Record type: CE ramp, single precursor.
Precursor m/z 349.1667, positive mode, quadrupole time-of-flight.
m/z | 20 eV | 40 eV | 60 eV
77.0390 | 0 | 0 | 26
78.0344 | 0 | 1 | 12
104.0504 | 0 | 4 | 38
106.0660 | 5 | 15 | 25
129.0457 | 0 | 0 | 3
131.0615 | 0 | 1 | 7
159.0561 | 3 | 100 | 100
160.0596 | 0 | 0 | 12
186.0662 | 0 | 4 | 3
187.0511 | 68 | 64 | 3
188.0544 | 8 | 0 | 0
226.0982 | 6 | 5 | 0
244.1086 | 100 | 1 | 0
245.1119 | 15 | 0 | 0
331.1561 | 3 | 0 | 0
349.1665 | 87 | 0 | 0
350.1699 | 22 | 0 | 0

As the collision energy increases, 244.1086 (C13H14N3O2+) gives way to 159.0561 (C9H7N2O+) as the dominant ion.
ADDUCT	[M+H]+
FRAGMENTS	244.1086 C13H14N3O2+; 187.0511 C10H7N2O2+; 159.0561 C9H7N2O+; 106.0660 C7H8N+; 104.0504 C7H6N+; 78.0344 C5H4N+; 77.0390 C6H5+
FORMULA	C20H20N4O2
SMILES	c1cccc2c1c(=O)c(C(=O)N(C1CC1)C(C)c1ccccn1)nn2C
